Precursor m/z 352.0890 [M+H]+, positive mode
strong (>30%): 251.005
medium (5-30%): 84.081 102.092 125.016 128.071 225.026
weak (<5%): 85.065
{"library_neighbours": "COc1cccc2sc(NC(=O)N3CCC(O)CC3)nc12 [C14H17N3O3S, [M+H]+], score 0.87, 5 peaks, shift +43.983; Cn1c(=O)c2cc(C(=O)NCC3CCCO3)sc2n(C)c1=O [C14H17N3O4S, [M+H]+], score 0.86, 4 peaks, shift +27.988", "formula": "C16H18ClN3O2S", "fragments": "251.005 C11H8ClN2OS+; 225.026 C10H10ClN2S+; 84.081 C5H10N+", "smiles": "c1cccc(Cl)c1Cc1cnc(NC(=O)N2CCCC(O)C2)s1", "instrument": "Bruker timsTOF Pro 2", "collision_energy": "40 eV", "ccs": "182.8"}
